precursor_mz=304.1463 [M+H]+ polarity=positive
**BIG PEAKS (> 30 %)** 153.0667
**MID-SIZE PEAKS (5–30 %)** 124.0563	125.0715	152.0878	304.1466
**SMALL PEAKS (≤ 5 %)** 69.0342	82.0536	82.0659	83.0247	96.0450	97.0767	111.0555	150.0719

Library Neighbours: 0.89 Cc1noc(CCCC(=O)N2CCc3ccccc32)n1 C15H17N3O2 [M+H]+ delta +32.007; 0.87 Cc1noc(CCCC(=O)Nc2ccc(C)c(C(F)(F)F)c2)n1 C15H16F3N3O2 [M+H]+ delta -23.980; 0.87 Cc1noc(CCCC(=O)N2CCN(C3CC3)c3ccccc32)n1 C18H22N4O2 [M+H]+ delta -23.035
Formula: C16H18FN3O2
Fragments: 153.0667 C7H9N2O2+, 152.0878 C9H11FN+, 124.0563 C7H7FN+
Groups: amide; benzene ring; aryl fluoride
Smiles: Cc1noc(CCCC(=O)N2CCCc3cc(F)ccc32)n1
Instrument: Bruker timsTOF Pro 2
Collision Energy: stepped 20/40/60 eV
Ccs: 170.0
